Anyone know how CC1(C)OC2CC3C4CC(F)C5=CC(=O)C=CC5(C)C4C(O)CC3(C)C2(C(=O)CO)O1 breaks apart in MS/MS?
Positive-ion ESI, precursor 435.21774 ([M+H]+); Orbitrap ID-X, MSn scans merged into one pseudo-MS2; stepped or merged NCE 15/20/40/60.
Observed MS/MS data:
m/z            интенсивность  отнесение
321.14818      100            C21H21O3+
121.06442      97             C8H9O+
223.11146      91             C16H15O+
171.08016      86             C12H11O+
339.15857      73             C21H23O4+
225.12705      62             C16H17O+
226.07758      52
263.14220      48
303.13781      41             C21H19O2+
209.09581      41             C15H13O+
275.14262      39
